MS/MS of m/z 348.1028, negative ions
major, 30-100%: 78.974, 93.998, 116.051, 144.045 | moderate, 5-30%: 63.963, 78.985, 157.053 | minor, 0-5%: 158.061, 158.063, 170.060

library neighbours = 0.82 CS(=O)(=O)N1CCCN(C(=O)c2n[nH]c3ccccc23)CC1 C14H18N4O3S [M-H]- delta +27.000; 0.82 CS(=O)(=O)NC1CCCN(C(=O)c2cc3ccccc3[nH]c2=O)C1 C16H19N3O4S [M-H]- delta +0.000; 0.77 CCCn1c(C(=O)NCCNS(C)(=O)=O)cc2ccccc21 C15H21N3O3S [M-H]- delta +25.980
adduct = [M-H]-
formula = C16H19N3O4S
fragments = 116.051 C8H6N-, 93.998 CH4NO2S-, 78.985 CH3O2S-, 78.974 HNO2S-, 63.963 O2S-
smiles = CS(=O)(=O)NC1CCCN(C(=O)c2cc(O)nc3ccccc23)C1
name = N-[1-(2-hydroxyquinoline-4-carbonyl)piperidin-3-yl]methanesulfonamide
instrument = Bruker timsTOF Pro 2
collision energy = 60 eV
ccs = 176.3
